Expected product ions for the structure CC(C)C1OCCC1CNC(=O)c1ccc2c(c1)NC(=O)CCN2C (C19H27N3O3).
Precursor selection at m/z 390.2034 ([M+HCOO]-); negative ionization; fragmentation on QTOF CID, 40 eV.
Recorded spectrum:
175.088:46[C10H11N2O-] 218.094:5[C11H12N3O2-] 316.167:17[C17H22N3O3-] 326.187:2[C19H24N3O2-] 344.199:100[C19H26N3O3-]
CCS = 201.9
